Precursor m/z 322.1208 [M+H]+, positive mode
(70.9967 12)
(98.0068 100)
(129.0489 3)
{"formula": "C13H18F3N3OS", "smiles": "CN(Cc1cscn1)C(=O)NC(C1CCCC1)C(F)(F)F", "name": "1-(1-cyclopentyl-2,2,2-trifluoroethyl)-3-methyl-3-[(1,3-thiazol-4-yl)methyl]urea", "instrument": "Bruker timsTOF Pro 2", "collision_energy": "60 eV", "ccs": "170.6"}
